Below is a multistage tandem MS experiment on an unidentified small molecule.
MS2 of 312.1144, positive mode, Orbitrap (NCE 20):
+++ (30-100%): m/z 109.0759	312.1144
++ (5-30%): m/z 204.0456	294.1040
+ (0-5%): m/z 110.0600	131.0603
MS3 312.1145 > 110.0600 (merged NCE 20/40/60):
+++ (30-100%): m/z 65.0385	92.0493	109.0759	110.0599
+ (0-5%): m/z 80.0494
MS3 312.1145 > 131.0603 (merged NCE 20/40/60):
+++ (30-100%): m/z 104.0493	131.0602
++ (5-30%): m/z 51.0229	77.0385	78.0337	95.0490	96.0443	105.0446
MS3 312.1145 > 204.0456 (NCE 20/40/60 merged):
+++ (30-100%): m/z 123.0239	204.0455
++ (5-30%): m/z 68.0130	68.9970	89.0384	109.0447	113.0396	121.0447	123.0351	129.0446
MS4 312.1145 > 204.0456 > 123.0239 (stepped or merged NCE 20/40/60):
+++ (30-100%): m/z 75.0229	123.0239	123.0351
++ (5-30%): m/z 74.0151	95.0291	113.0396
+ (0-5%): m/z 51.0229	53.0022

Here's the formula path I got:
C17H15FN3O2+ -(C9H8FNO2)-> C8H7N2+
C17H15FN3O2+ -(C6H8N2)-> C11H7FNO2+
What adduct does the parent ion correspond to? [M+H]+
Which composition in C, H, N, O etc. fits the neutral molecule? C17H14FN3O2
Best-matching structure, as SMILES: O=C(Cc1cc(-c2ccccc2F)on1)NCc1ccccn1
